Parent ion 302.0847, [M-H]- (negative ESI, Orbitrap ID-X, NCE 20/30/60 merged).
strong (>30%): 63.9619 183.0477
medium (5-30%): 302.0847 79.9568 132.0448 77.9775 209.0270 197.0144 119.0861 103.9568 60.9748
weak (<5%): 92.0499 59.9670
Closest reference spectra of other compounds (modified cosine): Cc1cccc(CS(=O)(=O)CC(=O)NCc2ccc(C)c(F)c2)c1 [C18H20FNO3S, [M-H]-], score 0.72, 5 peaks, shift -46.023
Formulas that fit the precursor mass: C17H10FN5 (-0.2 ppm), C13H15F2NO5 (+0.5 ppm), C10H20Cl2FN3O2 (+1.0 ppm), C16H17NO3S (-3.1 ppm), C9H22NO6PS (+4.7 ppm); 25 CHNOPSFCl formulas within 5 ppm
Proposed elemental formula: C16H17NO3S
Product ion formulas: 209.0270 C10H9O3S-; 197.0144 C8H7NO3S-; 183.0477 C9H11O2S-; 132.0448 C8H6NO-; 103.9568 C2O3S-; 79.9568 O3S-; 77.9775 CH2O2S-; 63.9619 O2S-
Predicted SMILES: Cc1ccc(CS(=O)(=O)CC(=O)Nc2ccccc2)cc1
